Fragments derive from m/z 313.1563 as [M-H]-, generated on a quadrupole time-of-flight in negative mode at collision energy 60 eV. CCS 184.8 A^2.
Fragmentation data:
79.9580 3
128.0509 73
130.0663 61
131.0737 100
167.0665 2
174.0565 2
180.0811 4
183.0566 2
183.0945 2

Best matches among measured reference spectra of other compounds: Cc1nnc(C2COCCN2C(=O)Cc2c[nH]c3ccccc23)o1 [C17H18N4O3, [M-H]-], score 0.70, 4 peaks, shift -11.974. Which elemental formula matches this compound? C18H22N2O3. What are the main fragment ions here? 131.0737 C9H9N-, 130.0663 C9H8N-, 128.0509 C9H6N-. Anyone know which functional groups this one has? carboxylic acid; aniline nitrogen; benzene ring. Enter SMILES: CCCc1nc(C)c(CN2CCCc3c(C(=O)O)cccc32)o1.
